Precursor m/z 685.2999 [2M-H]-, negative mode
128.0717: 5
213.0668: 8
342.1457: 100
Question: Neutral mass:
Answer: 343.1532
Question: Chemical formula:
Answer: C18H21N3O4
Question: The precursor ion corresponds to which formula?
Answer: C36H41N6O8-
Question: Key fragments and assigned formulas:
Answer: 342.1457 C18H20N3O4-; 213.0668 C12H9N2O2-; 128.0717 C6H10NO2-
Question: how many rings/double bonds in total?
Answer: 10
Question: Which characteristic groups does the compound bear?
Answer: carboxylic acid, amide, nitrile, benzene ring, piperidine
Question: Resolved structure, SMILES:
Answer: C(#N)Cc1cccc(C(=O)N(C)CC(=O)N2CCC(C(=O)O)CC2)c1
Question: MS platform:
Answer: Bruker timsTOF Pro 2
Question: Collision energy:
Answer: 40 eV
Question: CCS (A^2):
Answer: 258.2
